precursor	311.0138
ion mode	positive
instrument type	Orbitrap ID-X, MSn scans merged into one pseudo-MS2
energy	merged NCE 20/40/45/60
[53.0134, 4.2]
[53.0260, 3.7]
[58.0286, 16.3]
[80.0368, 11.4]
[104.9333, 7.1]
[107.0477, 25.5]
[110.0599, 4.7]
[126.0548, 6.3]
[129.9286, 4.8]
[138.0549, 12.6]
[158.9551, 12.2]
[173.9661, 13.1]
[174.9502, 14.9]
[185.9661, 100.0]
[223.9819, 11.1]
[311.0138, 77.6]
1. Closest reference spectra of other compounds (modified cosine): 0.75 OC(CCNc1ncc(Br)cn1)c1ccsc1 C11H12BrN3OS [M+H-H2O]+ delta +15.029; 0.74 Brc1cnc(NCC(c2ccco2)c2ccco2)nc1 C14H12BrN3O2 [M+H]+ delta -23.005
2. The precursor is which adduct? [M+H]+
3. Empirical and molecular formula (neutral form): C11H11BrN4O2
4. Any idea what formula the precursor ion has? C11H12BrN4O2+
5. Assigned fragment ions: 223.9819 C8H7BrN3+; 185.9661 C5H5BrN3+; 173.9661 C4H5BrN3+; 158.9551 C4H4BrN2+; 138.0549 C7H8NO2+; 107.0477 C5H5N3+; 80.0368 C4H4N2+; 58.0286 C2H4NO+
6. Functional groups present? imide, pyrrolidine, pyrimidine, aryl bromide
7. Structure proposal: CN1C(=O)C2CN(c3ncc(Br)cn3)CC2C1=O
